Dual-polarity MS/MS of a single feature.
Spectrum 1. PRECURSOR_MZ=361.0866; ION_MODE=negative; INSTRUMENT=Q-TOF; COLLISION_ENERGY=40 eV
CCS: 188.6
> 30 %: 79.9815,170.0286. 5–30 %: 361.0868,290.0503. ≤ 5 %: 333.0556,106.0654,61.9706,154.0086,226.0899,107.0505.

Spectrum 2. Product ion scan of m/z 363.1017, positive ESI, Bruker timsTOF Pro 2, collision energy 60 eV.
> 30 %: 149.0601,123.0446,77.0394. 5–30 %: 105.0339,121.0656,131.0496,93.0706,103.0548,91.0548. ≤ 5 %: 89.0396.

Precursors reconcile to 362.0939 from 361.0866 as [M-H]-, 362.0944 from 363.1017 as [M+H]+.
FORMULA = C17H18N2O5S
FRAGMENTS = from the [M-H]- precursor, 333.0556 C15H13N2O5S-; 290.0503 C14H12NO4S-; 170.0286 C7H8NO2S-; 79.9815 H2NO2S-
SMILES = Cc1ccc(S(N)(=O)=O)cc1C(=O)NCc1ccc2c(c1)OCCO2
NAME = N-[(2,3-dihydro-1,4-benzodioxin-6-yl)methyl]-2-methyl-5-sulfamoylbenzamide
